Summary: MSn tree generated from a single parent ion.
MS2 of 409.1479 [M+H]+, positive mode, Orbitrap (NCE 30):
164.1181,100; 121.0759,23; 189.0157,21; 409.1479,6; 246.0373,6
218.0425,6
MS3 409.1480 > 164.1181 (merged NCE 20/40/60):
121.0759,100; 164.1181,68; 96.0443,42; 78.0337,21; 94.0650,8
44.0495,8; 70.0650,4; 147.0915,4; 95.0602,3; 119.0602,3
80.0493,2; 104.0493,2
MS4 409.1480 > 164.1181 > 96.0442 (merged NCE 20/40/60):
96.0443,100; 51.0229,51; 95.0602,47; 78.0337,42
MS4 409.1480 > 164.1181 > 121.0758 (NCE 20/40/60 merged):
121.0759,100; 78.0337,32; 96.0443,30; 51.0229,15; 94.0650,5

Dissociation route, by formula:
C19H20F3N4O3+ -(C10H6F3NO3)-> C9H14N3+ -(C2H5N)-> C7H9N2+
formula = C19H19F3N4O3
name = N-{2-OXO-2-[4-(PYRIDIN-2-YL)PIPERAZIN-1-YL]ETHYL}-4-(TRIFLUOROMETHOXY)BENZAMIDE
smiles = c1cc(OC(F)(F)F)ccc1C(=O)NCC(=O)N1CCN(c2ccccn2)CC1
